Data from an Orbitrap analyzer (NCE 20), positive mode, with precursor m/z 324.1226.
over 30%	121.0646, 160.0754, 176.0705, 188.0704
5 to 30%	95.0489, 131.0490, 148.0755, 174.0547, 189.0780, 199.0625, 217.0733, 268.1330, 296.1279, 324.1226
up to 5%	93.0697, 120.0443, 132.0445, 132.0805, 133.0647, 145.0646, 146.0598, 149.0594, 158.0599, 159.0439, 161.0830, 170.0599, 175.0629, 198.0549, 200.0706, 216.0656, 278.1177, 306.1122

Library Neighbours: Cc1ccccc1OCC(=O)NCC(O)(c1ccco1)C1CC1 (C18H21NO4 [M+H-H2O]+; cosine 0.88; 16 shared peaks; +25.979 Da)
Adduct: [M+H-H2O]+
Neutral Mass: 341.1263
Formula: C19H19NO5
Rdbe: 11
Smiles: Cc1ccccc1OCC(=O)NCC(O)(c1ccoc1)c1ccco1
